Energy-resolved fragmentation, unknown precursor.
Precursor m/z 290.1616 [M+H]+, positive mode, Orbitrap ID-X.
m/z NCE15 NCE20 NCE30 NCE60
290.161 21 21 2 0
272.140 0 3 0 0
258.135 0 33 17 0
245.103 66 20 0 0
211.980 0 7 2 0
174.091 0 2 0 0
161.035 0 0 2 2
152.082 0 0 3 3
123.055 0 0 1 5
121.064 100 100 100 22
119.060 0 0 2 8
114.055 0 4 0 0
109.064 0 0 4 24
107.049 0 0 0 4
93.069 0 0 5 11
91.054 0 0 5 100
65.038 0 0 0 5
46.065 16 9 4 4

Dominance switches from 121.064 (C8H9O+) to 91.054 (C7H7+) across the collision energy range.
FORMULA	C14H19N5O2
SMILES	COc1ccccc1Cn1cc(CNC(=O)N(C)C)nn1
